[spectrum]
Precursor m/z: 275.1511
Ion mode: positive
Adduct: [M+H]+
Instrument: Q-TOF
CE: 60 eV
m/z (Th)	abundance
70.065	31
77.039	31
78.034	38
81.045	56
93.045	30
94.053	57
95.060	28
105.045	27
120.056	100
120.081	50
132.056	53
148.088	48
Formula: C14H18N4O2
Diagnostic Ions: 70.065 = pyrrolinium (proline/pyrrolidine immonium)
Rdbe: 8
Smiles: C#CC(COC)NC(=O)c1ccc(N2CCCC2)nn1
